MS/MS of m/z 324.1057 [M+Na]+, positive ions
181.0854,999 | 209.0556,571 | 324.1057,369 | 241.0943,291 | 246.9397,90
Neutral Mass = 301.1175
Formula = C14H15N5O3
Groups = amide, methoxy, benzene ring
Smiles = COCCNC(=O)c1nnn2c1c(=O)[nH]c1cc(C)ccc12
Name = N-(2-METHOXYETHYL)-7-METHYL-4-OXO-4H,5H-[1,2,3]TRIAZOLO[1,5-A]QUINOXALINE-3-CARBOXAMIDE
Instrument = Orbitrap ID-X
Collision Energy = NCE 20%
